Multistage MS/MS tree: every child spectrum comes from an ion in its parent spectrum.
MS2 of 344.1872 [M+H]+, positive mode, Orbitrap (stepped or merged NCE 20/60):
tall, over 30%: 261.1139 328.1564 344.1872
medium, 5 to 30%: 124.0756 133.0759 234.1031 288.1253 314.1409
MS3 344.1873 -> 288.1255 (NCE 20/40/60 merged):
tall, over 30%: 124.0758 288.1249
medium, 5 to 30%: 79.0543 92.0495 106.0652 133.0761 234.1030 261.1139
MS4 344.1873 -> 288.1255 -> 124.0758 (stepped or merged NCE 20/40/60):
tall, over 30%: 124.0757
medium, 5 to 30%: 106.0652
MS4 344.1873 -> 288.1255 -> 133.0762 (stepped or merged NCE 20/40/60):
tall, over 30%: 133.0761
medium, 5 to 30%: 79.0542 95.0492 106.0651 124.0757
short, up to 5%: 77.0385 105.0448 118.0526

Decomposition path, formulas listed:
C21H22N5+ -(C4H8)-> C17H14N5+
{"formula": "C21H21N5", "class": "Organoheterocyclic compounds > Diazanaphthalenes > Benzodiazines", "smiles": "Cc1cccc(-c2[nH]c(C(C)(C)C)nc2-c2ccc3nccnc3c2)n1"}
